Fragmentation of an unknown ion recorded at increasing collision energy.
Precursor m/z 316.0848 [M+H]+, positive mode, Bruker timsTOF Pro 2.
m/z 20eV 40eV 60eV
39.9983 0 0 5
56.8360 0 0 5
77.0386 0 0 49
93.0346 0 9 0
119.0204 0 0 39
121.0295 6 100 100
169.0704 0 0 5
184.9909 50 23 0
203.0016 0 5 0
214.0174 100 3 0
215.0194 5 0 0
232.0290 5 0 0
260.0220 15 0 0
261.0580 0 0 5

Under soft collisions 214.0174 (C8H8NO4S+) leads; under hard collisions 121.0295 (C7H5O2+) leads.
Elemental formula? C13H17NO6S. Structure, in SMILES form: CCC(C)N(CC(=O)O)S(=O)(=O)c1cccc2c1OCO2. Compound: 2-[N-(butan-2-yl)-1,3-dioxaindane-4-sulfonamido]acetic acid.
